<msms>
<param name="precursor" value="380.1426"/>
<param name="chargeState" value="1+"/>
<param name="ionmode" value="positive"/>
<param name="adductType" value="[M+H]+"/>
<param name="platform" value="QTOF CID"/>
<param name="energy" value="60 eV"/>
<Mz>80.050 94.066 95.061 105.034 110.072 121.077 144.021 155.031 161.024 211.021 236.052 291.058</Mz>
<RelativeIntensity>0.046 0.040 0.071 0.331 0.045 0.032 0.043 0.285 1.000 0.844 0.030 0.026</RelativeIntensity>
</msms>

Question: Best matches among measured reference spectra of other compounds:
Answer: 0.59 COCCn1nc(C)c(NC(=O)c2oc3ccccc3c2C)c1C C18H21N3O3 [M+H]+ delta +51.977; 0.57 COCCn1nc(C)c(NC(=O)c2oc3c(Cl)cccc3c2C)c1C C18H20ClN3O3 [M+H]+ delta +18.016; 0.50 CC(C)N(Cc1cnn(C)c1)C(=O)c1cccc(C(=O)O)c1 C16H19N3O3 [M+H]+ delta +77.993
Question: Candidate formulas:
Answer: C18H19F2N3O4 (+2.5 ppm), C15H26ClN3O4S (+5.5 ppm), C13H17F4N7O2 (-7.0 ppm), C17H27ClFNO3S (-8.2 ppm); 111 CHNOPSFCl formulas within 10 ppm
Question: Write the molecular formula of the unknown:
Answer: C18H19F2N3O4
Question: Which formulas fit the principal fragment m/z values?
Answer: 211.021 C10H5F2O3+, 161.024 C9H5O3+, 155.031 C8H5F2O+, 105.034 C7H5O+
Question: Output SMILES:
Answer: N(C(=O)c1cc2ccc(OC(F)F)cc2o1)c1c(C)nn(CCOC)c1C
Question: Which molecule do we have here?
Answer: 6-(difluoromethoxy)-N-[1-(2-methoxyethyl)-3,5-dimethyl-1H-pyrazol-4-yl]-1-benzofuran-2-carboxamide
